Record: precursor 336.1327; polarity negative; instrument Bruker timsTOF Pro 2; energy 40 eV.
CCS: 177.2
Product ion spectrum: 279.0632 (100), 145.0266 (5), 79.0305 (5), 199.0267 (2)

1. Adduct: [M-H]-
2. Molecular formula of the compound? C17H18F3N3O
3. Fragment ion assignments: 279.0632 C13H8F3N3O-, 145.0266 C7H4F3-, 79.0305 C4H3N2-
4. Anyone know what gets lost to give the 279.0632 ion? C4H9
5. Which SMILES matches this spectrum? CC(C)(C)C(NC(=O)c1cncnc1)c1cccc(C(F)(F)F)c1
